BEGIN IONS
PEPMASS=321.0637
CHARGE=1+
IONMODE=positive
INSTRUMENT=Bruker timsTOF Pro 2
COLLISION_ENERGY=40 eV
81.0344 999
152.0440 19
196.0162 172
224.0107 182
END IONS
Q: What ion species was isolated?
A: [M+H]+
Q: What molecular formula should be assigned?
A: C11H11F3N4O2S
Q: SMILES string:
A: O=C(CSc1nncn1CC(F)(F)F)NCc1ccco1
Q: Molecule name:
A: N-[(furan-2-yl)methyl]-2-{[4-(2,2,2-trifluoroethyl)-4H-1,2,4-triazol-3-yl]sulfanyl}acetamide
